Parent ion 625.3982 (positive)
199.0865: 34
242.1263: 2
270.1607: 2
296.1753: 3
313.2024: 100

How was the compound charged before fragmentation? [2M+H]+
State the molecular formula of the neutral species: C18H24N4O
What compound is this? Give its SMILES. Cc1cc(C)n(-c2ccc(C(=O)N3CCNC(C)(C)C3)cc2)n1
Instrument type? Bruker timsTOF Pro 2
Collision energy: 60 eV
Collision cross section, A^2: 257.1
